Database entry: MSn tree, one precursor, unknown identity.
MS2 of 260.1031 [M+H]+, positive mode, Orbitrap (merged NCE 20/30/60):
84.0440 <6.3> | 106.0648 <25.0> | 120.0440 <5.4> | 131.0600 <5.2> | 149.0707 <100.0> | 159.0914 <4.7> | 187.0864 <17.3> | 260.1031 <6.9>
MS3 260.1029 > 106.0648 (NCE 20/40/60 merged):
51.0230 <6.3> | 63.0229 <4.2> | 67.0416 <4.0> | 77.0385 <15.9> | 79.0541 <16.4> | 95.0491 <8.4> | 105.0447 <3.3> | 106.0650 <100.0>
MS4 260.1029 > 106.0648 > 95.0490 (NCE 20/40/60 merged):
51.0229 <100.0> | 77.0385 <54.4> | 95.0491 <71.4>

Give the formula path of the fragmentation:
C13H14N3O3+ -(C6H6N2O3)-> C7H8N+
1. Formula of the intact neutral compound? C13H13N3O3
2. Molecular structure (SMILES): Nc1ccc2c(c1)C(=O)N(C1CCC(=O)NC1=O)C2
